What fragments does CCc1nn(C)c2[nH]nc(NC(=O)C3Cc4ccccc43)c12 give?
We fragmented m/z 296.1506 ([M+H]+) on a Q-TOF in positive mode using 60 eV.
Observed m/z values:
Intense (above 30% of base peak): 91.0549 [C7H7+]. Moderate (5-30%): 119.0496 [C8H7O+] 130.0655 [C9H8N+] 118.0654 [C8H8N+] 134.0593 [C8H8NO+] 149.0827 [C7H9N4+] 117.0577 [C8H7N+] 128.0505 [C9H6N+]. Faint (below 5%): 123.0670 [C5H7N4+] 65.0393 222.0902 192.0686.
Collision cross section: 175.6
